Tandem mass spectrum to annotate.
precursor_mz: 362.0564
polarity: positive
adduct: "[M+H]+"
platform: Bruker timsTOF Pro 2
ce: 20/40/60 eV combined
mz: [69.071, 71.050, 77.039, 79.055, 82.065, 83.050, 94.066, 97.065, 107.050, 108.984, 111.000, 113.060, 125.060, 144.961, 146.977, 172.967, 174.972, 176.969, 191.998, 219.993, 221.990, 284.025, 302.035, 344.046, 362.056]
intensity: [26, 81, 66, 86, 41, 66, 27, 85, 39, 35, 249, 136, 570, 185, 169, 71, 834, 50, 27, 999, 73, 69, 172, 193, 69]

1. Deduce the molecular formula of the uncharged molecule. C15H17Cl2NO5
2. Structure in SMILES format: O=C(O)CC1(NC(=O)COc2ccc(Cl)cc2Cl)CCOCC1
